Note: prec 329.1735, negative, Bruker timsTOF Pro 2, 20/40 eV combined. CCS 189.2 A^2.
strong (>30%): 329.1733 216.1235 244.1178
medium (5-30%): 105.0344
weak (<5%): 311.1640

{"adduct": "[M-H]-", "formula": "C16H22N6O2", "precursor_ion": "C16H21N6O2-", "neutral_losses": "H2O (water) to 311.1640", "smiles": "C(=O)(NC1CC1)C(O)C1CCN(c2ccc3nc(C)nn3n2)CC1"}
